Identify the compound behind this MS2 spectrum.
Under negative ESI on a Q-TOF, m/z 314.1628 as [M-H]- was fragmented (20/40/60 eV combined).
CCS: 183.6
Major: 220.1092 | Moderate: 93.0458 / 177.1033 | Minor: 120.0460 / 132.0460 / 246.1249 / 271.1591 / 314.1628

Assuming [M-H]-, subtracting the adduct gives 314.1628 + 1.0073 = 315.1701 Da for the neutral.
Of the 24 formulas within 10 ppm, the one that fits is C16H21N5O2 (+1.7 ppm, RDBE 9).
Main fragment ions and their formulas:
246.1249 C13H16N3O2-, loss of C3H4N2
220.1092 C11H14N3O2-, loss of C5H6N2
177.1033 C10H13N2O-, loss of C6H7N3O
120.0460 C7H6NO-, loss of C9H14N4O
93.0458 C5H5N2-, loss of C11H15N3O2
Compound: CC(NC(=O)N1CCN(c2cccc(O)c2)CC1)c1cn[nH]c1; Formula: C16H21N5O2
